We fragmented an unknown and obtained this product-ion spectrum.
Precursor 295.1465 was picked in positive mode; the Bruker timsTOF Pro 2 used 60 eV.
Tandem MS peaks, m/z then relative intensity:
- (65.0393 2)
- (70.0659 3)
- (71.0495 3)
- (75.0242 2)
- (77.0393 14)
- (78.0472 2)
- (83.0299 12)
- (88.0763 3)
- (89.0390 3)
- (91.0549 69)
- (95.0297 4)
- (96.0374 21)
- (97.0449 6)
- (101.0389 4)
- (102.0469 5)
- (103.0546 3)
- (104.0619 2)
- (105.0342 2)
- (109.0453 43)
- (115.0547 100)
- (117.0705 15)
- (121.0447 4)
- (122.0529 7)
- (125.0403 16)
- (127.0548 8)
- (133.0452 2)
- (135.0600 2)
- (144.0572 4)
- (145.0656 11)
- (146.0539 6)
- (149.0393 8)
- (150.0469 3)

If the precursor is [M+H]+, then M = 295.1465 - 1.0073 = 294.1392 Da.
Accurate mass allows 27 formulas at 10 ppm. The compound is C15H19FN2O3 (+4.3 ppm, 7 rings plus double bonds).
Given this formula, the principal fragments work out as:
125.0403 C7H6FO+, loss of C8H14N2O2
115.0547 C9H7+, loss of C6H13FN2O3
109.0453 C7H6F+, loss of C8H14N2O3; fluorobenzyl
96.0374 C6H5F+, loss of C9H15N2O3
83.0299 C5H4F+, loss of C10H16N2O3
Q: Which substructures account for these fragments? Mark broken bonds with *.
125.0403 *Cc1cccc(O*)c1F
109.0453 *Cc1cccc(*)c1F
96.0374 *c1cccc(*)c1F
It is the C15H19FN2O3 compound drawn as O=C(NCc1cccc(OC2CC2)c1F)NC1CCOC1.
